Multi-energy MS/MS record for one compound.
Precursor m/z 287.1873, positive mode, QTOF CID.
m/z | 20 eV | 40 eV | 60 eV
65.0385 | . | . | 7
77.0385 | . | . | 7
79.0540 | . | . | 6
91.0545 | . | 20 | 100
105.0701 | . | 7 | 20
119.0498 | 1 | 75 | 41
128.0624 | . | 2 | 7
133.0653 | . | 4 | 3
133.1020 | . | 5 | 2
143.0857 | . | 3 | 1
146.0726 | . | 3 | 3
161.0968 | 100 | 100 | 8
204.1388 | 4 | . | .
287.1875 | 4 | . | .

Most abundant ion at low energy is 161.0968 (C11H13O+); at high energy it is 91.0545 (C7H7+).
1. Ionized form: [M+H]+
2. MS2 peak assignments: 161.0968 C11H13O+; 119.0498 C8H7O+; 105.0701 C8H9+; 91.0545 C7H7+
3. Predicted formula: C16H22N4O
4. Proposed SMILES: CN(Cc1cccc2c1OC(C)(C)C2)Cc1ncnn1C
